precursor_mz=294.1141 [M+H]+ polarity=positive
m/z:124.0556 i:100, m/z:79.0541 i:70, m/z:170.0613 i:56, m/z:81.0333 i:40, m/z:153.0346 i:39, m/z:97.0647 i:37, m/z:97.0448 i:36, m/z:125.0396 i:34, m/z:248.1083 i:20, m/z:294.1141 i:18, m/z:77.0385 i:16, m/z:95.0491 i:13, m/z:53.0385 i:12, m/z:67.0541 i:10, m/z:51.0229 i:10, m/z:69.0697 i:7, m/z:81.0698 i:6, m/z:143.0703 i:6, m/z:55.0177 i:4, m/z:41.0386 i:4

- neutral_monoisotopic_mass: 293.1063
- Possible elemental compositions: C10H19F4NO2S (-1.5 ppm), C15H16FNO4 (+1.7 ppm), C12H21Cl2N3O (+2.2 ppm), C10H20ClN5OS (-3.0 ppm), C11H15N7OS (+3.2 ppm); 13 CHNOPSFCl formulas within 5 ppm
- Which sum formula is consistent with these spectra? C15H16FNO4
- Identify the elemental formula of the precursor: C15H17FNO4+
- Fragment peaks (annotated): 170.0613 C8H9FNO2+, 124.0556 C7H7FN+, 79.0541 C6H7+
- Functional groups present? carboxylic acid; amide; benzene ring; aryl fluoride
- Top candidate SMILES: O=C(O)C(NC(=O)C1CC2CCC1O2)c1ccccc1F
- Compound: 2-(2-fluorophenyl)-2-({7-oxabicyclo[2.2.1]heptan-2-yl}formamido)acetic acid
- Instrument: Orbitrap ID-X, MSn scans merged into one pseudo-MS2
- Collision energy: merged NCE 20/30/40/60
